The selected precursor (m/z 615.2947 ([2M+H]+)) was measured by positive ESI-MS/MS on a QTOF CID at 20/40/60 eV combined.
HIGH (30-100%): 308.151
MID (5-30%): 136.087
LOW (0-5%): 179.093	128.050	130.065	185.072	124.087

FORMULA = C17H17N5O
FRAGMENTS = 308.151 C17H18N5O+; 179.093 C8H11N4O+; 136.087 C7H10N3+; 128.050 C9H6N+
SMILES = O=C(NCc1nnc2n1CCCC2)c1nccc2ccccc12
